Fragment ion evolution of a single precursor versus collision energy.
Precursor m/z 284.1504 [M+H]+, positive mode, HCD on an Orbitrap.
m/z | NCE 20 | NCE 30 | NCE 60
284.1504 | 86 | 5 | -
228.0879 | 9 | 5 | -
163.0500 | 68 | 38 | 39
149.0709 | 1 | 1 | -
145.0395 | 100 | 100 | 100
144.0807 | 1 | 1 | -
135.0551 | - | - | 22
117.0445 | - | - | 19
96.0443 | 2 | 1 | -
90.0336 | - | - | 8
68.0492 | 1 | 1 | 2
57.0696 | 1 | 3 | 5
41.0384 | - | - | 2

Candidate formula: C15H17N5O. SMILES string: CC(C)Cn1cc(NC(=O)c2ncn3ccccc23)cn1.
